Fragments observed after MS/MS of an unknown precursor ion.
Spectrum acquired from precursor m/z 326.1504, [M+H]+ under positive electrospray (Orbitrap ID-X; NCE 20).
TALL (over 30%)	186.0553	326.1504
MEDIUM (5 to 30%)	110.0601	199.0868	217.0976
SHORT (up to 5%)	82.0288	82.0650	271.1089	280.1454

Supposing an [M+H]+ ion, M works out to 326.1504 - 1.0073 = 325.1431 Da.
Of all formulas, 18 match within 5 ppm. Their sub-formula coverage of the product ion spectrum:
C10H21ClFN7O2 +0.6 ppm, 100%
C9H21FN7O3P +1.1 ppm, 100%
C18H19N3O3 +1.5 ppm, 99%
C13H20ClN7O +4.1 ppm, 80%
C12H20N7O2P +4.7 ppm, 98%
Rather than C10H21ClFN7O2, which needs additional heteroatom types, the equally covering C18H19N3O3 is selected (+1.5 ppm, RDBE 11).
MS2 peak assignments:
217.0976 C12H13N2O2+, loss of C6H7NO
199.0868 C12H11N2O+, loss of C6H9NO2
186.0553 C11H8NO2+, loss of C7H12N2O
110.0601 C6H8NO+, loss of C12H12N2O2
Matched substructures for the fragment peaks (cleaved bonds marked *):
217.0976 *N(C)C(=O)c1ccc2c(C)cc(=O)[nH]c2c1
186.0553 *C(=O)c1ccc2c(C)cc(=O)[nH]c2c1
110.0601 *Cc1conc1CC
The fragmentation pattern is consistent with CCc1nocc1CN(C)C(=O)c1ccc2c(C)cc(=O)[nH]c2c1, formula C18H19N3O3.
